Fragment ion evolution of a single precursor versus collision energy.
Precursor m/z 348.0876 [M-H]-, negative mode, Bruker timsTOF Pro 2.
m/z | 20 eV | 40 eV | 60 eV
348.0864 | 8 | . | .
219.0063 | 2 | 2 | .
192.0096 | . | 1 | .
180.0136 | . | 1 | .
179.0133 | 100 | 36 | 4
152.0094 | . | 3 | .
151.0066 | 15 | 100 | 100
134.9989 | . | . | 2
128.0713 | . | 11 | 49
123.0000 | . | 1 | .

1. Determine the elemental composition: C15H16ClN5O3
2. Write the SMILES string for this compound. O=C(O)C1CCCCN1C(=O)Cn1nnc(-c2ccc(Cl)cc2)n1
